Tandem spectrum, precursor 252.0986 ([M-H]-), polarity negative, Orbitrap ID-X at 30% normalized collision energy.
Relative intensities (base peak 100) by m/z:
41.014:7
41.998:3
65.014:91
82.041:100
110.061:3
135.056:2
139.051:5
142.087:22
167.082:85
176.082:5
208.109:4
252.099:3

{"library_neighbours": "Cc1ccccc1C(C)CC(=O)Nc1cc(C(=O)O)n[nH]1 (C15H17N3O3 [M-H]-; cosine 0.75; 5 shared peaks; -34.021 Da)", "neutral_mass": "253.1063", "formula": "C11H15N3O4", "diagnostic_ions": "41.998 = cyanate", "groups": "carboxylic acid, amide, methoxy, pyrazole", "name": "5-[2-(1-methoxycyclobutyl)acetamido]-1H-pyrazole-3-carboxylic acid", "smiles": "C1CCC1(CC(=O)Nc1cc(C(=O)O)[nH]n1)OC"}
